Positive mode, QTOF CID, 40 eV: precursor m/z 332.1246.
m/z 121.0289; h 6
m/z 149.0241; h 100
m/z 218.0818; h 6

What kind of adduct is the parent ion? [M+H]+
Formula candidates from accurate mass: C16H17N3O5 (+1.5 ppm), C14H14FN7O2 (-6.0 ppm), C10H26N3O3PS2 (+6.0 ppm), C12H23ClFNO6 (-7.5 ppm), C9H22N3O8P (+8.7 ppm); 57 CHNOPSFCl formulas within 10 ppm
Which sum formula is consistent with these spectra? C16H17N3O5
In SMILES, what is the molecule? Cn1cc(OC2COCC2NC(=O)c2cccc3c2OCO3)cn1
